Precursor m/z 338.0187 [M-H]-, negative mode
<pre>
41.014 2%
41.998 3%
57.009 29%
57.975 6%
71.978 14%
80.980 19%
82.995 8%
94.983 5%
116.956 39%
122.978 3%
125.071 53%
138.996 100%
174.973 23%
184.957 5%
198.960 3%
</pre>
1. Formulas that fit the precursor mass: C14H14ClN3OS2 (-2.1 ppm), C10H14Cl2F3NO4 (+2.3 ppm), C9H8F3N5O4S (+3.1 ppm), C12H5ClF3N7 (+3.7 ppm), C8H19Cl2N3O3S2 (+4.4 ppm); 58 CHNOPSFCl formulas within 5 ppm
2. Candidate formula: C14H14ClN3OS2
3. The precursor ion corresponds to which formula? C14H13ClN3OS2-
4. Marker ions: 41.998 = cyanate
5. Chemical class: Thiophene carboxylic acids and derivatives
6. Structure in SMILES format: CC(NC(=S)NNC(=O)c1ccc(Cl)s1)c1ccccc1
7. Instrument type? Orbitrap ID-X
8. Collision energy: 60% (normalized)
